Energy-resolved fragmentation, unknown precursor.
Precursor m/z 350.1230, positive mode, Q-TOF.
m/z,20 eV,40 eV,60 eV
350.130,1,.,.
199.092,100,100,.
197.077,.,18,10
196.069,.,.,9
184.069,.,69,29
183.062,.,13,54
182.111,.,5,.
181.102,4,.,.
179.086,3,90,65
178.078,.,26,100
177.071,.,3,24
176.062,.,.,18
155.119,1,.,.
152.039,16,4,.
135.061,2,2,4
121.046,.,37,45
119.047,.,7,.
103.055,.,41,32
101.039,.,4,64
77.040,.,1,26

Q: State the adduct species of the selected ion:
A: [M+H]+
Q: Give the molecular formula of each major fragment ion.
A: 199.092 C14H12F+, 197.077 C14H10F+, 179.086 C14H11+, 176.062 C14H8+, 152.039 C4H10NO3S+, 121.046 C8H6F+, 103.055 C8H7+
Q: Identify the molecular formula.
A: C18H20FNO3S
Q: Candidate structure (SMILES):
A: CCS(=O)(=O)CC(=O)NC(Cc1ccccc1)c1ccccc1F
